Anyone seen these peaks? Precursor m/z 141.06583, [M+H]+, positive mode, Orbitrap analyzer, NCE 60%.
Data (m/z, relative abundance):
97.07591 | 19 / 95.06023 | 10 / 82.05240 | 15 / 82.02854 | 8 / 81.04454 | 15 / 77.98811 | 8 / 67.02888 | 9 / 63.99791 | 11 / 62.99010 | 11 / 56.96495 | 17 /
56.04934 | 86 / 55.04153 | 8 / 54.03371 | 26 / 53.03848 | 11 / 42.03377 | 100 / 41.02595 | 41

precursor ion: C6H9N2O2+
fragments: 97.07591 C5H9N2+; 82.05240 C4H6N2+; 81.04454 C4H5N2+
formula: C6H8N2O2
smiles: Cc1cc(C(=O)O)n(C)n1
